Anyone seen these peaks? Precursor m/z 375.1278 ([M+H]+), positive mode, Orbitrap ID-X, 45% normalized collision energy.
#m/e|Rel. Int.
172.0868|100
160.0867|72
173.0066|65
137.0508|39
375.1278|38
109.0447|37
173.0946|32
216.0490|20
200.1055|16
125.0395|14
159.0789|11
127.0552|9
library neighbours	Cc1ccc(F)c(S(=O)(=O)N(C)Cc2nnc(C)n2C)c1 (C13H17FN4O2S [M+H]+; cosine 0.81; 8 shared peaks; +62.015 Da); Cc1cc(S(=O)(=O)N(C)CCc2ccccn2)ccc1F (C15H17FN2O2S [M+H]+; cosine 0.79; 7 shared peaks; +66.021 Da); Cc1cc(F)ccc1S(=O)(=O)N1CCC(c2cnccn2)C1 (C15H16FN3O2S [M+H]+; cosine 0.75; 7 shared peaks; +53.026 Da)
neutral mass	374.1213
candidate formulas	C15H17F3N4O4 (+0.9 ppm), C18H19FN4O2S (-2.0 ppm), C16H22O10 (-2.1 ppm), C12H24ClFN4O4S (+3.9 ppm); 59 CHNOPSFCl formulas within 5 ppm
formula	C18H19FN4O2S
fragments	173.0946 C10H11N3+, 173.0066 C7H6FO2S+, 172.0868 C10H10N3+, 160.0867 C9H10N3+, 109.0447 C7H6F+
rdbe	11
groups	sulfonamide; benzene ring; pyridine; pyrazole; aryl fluoride
smiles	c1(C)cc(F)ccc1S(=O)(=O)NCCn1nc(-c2cccnc2)cc1C
